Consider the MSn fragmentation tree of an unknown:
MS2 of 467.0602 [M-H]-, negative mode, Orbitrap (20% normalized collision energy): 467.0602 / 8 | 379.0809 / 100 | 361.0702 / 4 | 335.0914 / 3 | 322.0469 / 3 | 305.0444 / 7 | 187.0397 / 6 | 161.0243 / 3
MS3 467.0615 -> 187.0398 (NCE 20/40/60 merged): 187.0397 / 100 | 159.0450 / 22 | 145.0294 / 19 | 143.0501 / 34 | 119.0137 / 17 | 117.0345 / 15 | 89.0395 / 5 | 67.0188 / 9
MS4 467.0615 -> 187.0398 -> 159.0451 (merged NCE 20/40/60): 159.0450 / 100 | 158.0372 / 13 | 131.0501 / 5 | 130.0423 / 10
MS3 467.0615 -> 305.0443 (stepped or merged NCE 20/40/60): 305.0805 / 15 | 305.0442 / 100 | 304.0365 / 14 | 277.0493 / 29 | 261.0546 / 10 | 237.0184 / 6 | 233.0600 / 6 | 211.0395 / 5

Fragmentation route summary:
C23H15O11- -(C12H8O8)-> C11H7O3- -(CO)-> C10H7O2-
1. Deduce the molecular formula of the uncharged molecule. C23H16O11
2. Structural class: 1-benzopyrans
3. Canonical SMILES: O=C(O)c1cc(=O)c2c(OCC(O)COc3cccc4oc(C(=O)O)cc(=O)c34)cccc2o1
4. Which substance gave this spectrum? cromolyn
